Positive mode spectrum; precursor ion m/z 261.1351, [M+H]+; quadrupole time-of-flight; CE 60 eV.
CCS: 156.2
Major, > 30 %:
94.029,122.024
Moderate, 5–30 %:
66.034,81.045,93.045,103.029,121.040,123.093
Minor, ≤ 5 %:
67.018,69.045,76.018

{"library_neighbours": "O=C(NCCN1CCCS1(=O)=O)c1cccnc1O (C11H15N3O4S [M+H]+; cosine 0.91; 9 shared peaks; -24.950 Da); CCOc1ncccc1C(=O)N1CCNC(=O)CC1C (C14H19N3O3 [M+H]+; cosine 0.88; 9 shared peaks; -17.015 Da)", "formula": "C13H16N4O2", "smiles": "CC(CNC(=O)c1cccnc1O)Cn1cccn1", "name": "2-hydroxy-N-[2-methyl-3-(1H-pyrazol-1-yl)propyl]pyridine-3-carboxamide"}
